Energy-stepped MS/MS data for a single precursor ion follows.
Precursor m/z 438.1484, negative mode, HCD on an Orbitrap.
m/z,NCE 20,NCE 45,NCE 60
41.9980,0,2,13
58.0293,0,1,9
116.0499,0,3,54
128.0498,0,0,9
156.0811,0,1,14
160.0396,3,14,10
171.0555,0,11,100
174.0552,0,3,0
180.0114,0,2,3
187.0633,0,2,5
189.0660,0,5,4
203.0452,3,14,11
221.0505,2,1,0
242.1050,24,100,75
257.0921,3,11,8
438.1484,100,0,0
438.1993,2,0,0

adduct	[M-H]-
formula	C23H25N3O4S
name	N-{3-ETHYL-4-[4-METHYL-3-(1,2,3,4-TETRAHYDROQUINOLINE-1-SULFONYL)PHENYL]-1,2-OXAZOL-5-YL}ACETAMIDE
smiles	CCc1noc(NC(C)=O)c1-c1ccc(C)c(S(=O)(=O)N2CCCc3ccccc32)c1
